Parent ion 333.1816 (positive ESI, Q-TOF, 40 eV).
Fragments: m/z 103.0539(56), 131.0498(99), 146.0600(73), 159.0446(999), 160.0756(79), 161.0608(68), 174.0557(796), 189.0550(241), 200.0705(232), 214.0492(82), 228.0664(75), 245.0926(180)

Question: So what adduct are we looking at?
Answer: [M+H]+
Question: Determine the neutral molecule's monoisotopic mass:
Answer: 332.1736
Question: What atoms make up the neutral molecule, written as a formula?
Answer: C18H24N2O4
Question: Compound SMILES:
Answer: COCc1c(C(=O)N(C)CC(=O)NC(C)(C)C)oc2ccccc12
Question: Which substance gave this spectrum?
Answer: N-tert-butyl-2-{1-[3-(methoxymethyl)-1-benzofuran-2-yl]-N-methylformamido}acetamide
